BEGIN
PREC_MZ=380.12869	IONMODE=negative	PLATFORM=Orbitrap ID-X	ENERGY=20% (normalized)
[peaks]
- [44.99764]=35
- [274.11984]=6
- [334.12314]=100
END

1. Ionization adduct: [M+HCOO]-
2. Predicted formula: C16H21N3O3S
3. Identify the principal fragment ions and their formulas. 334.12314 C16H20N3O3S-; 274.11984 C14H16N3O3-
4. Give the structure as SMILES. Cc1noc(C)c1C(=O)NCC(c1ccoc1)N1CCSCC1
